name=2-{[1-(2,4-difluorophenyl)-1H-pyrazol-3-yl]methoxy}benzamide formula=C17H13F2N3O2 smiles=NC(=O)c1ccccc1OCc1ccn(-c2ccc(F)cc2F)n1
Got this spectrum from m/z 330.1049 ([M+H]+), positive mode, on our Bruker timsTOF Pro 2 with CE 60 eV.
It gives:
100.0183 4 C7H2N+
105.0337 9 C7H5O+
113.0199 40 C6H3F2+
119.0297 9
120.0248 22
125.0197 5
126.0311 34
133.0309 8
139.0361 8
140.0309 70
146.0404 29 C9H5FN+
148.0310 12
152.0307 15
153.0388 100
164.0360 16
166.0465 49
173.0519 13
192.0496 6 C10H6F2N2+
193.0570 30 C10H7F2N2+
